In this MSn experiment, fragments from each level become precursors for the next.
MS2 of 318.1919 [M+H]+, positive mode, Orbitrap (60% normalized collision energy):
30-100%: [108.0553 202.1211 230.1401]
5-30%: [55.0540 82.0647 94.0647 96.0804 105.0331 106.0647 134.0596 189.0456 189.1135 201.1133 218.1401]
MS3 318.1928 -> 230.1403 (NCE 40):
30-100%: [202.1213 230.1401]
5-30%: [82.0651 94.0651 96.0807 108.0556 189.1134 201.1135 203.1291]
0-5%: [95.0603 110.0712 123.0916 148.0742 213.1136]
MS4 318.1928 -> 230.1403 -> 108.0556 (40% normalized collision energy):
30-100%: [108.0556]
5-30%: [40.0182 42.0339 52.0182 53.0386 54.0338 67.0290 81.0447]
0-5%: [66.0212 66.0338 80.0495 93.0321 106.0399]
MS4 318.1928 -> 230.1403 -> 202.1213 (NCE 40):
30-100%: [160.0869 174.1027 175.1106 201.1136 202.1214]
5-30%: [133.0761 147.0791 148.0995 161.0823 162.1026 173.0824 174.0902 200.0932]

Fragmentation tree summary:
C16H24N5O2+ -(C4H8O2)-> C12H16N5+ -(CH2N)-> C11H14N4+
{"formula": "C16H23N5O2", "smiles": "CC(C)OCC(=O)Nc1c(-c2cnn(C)c2)nc2n1CCCC2"}
